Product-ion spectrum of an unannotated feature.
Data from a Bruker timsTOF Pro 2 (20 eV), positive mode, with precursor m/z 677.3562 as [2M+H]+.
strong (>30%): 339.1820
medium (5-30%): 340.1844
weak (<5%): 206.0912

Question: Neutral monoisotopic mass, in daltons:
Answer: 338.1743
Question: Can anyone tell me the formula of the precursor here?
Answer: C38H45N8O4+
Question: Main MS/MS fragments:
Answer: 339.1820 C19H23N4O2+
Question: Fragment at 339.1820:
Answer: C19H23N4O2+
Question: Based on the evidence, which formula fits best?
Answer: C19H22N4O2
Question: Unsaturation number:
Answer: 11
Question: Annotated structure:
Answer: CCc1ccccc1N1CC(C(=O)N2CCCc3n[nH]cc32)CC1=O
